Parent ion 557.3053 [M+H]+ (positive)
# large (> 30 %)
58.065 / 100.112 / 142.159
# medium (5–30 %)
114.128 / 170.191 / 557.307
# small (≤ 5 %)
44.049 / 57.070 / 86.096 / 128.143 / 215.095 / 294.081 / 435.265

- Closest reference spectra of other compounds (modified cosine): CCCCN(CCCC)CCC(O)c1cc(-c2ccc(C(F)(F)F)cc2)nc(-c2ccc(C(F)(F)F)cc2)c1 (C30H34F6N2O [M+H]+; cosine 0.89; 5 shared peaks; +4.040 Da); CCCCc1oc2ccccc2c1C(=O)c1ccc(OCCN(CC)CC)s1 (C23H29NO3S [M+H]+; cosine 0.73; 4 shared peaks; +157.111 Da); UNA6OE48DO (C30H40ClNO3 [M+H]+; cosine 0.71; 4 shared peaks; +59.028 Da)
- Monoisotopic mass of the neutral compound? 556.2971
- Candidate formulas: C22H44F4N2O9 (-0.5 ppm), C31H44N2O5S (+1.7 ppm), C27H48F3O4PS (+3.1 ppm), C23H47Cl2FN8S (-4.5 ppm); 135 CHNOPSFCl formulas within 5 ppm
- What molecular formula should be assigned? C31H44N2O5S
- Any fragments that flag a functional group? 57.070 = butyl cation
- functional_groups: ketone; tertiary amine; aniline nitrogen; sulfonamide; benzene ring; furan
- Deduced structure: CCCCc1oc2ccc(NS(C)(=O)=O)cc2c1C(=O)c1ccc(OCCCN(CCCC)CCCC)cc1
- Name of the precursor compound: Dronedarone
- Which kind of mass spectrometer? Orbitrap ID-X
- CE: merged NCE 20/45/60
